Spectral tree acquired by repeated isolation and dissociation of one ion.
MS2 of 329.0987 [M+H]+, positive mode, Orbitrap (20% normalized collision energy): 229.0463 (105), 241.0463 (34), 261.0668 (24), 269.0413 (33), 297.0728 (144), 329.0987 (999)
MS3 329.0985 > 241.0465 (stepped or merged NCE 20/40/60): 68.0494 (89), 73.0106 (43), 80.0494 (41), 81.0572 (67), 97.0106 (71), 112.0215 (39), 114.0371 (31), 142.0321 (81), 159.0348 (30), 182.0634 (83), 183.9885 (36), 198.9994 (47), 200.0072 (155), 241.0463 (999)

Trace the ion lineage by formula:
C14H21N2O3S2+ -(C4H8O2)-> C10H13N2OS2+
1. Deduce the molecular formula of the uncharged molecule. C14H20N2O3S2
2. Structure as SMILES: CCC(Sc1nc2c(c(=O)n1CC)SC(C)C2)C(=O)OC
